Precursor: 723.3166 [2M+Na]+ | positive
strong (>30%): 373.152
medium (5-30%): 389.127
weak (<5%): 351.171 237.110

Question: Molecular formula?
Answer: C21H22N2O3
Question: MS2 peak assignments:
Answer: 373.152 C21H22N2NaO3+
Question: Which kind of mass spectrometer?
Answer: Bruker timsTOF Pro 2
Question: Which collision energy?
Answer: 40 eV
Question: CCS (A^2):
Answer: 257.3
